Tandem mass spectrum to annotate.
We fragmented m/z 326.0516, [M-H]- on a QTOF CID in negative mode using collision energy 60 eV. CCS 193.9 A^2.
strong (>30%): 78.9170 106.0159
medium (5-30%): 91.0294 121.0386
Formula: C13H18BrN3O2
Smiles: CC(NC(=O)Nc1cc(=O)n(C)cc1Br)C1CCC1
